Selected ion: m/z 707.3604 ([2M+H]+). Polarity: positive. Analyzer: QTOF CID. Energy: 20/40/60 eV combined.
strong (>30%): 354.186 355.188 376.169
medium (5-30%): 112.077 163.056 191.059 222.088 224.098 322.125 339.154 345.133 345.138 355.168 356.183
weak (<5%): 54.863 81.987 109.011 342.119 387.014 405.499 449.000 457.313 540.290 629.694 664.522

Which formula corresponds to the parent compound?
C17H27N3O3S
Assign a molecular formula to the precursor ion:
C34H55N6O6S2+
Product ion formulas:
112.077 C6H10NO+
Report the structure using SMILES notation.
Cc1ccccc1CC(C)N(C)C(=O)C1CCN(S(N)(=O)=O)CC1
